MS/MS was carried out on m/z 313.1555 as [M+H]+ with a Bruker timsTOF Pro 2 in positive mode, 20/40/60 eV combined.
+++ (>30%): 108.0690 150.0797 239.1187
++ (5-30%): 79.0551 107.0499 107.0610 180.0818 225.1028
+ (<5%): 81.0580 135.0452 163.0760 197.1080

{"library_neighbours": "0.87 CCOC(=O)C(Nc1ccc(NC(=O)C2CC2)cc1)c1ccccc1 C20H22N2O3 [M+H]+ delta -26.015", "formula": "C18H20N2O3", "groups": "ester, amide, aniline nitrogen, benzene ring", "name": "ethyl 2-[(4-acetamidophenyl)amino]-2-phenylacetate", "smiles": "CCOC(=O)C(Nc1ccc(NC(C)=O)cc1)c1ccccc1"}
